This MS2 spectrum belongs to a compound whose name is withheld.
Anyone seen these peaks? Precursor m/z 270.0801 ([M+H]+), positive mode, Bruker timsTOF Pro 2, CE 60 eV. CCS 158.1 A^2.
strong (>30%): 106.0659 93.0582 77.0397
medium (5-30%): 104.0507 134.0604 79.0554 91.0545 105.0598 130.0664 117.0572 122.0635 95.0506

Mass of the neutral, [M+H]+ basis: 270.0801 - 1.0073 = 269.0728 Da
Elemental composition C12H15NO4S (+2.4 ppm, RDBE 6), picked from 22 formulas within 10 ppm.
Fragment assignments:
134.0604 C8H8NO+, loss of C4H8O3S
106.0659 C7H8N+, loss of C5H8O4S
104.0507 C7H6N+, loss of C5H10O4S
93.0582 C6H7N+, loss of C6H9O4S
77.0397 C6H5+, loss of C6H11NO4S; phenyl
In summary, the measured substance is O=S(=O)(CCC=C)Nc1cc(C)cc(C(=O)O)c1, of composition C12H15NO4S.
